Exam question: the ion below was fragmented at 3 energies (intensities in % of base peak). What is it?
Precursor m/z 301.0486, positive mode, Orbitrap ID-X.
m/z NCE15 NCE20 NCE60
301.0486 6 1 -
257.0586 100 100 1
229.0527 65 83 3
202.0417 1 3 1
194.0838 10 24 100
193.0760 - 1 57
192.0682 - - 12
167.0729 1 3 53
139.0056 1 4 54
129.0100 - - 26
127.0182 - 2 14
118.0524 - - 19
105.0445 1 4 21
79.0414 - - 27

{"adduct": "[M+H]+", "fragments": "257.0586 C13H10ClN4+; 79.0414 C5H5N+", "formula": "C14H9ClN4O2", "smiles": "O=C(O)c1nnn(-c2ccc(Cl)cc2)c1-c1ccncc1"}
